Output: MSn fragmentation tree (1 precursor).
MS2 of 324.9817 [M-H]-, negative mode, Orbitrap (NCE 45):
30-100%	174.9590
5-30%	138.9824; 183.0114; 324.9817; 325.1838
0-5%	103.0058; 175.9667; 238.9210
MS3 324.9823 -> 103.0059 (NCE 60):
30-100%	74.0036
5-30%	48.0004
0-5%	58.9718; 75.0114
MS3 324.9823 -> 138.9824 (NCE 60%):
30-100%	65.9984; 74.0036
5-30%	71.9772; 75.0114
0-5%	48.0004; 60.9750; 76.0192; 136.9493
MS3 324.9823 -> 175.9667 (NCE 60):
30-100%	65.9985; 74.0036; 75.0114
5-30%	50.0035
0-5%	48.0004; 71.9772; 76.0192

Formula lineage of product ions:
C10H11Cl2N2O4S- -(C4H7NO3S)-> C6H4Cl2NO-
Neutral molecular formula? C10H12Cl2N2O4S. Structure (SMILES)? O=S(=O)(Nc1cc(O)c(Cl)cc1Cl)N1CCOCC1. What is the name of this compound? N-(2,4-dichloro-5-hydroxyphenyl)morpholine-4-sulfonamide.
